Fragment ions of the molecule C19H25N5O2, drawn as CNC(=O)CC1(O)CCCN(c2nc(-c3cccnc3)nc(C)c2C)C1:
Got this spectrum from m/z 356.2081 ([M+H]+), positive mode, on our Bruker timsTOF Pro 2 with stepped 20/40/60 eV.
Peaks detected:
ion at 356.2087, 100 C19H26N5O2+; ion at 283.1556, 65 C16H19N4O+; ion at 338.1976, 33 C19H24N5O+; ion at 213.1142, 31 C12H13N4+; ion at 279.1606, 20 C17H19N4+; ion at 138.0918, 18 C8H12NO+; ion at 201.1138, 12 C11H13N4+; ion at 184.0875, 10 C11H10N3+
Ion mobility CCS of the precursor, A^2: 186.3
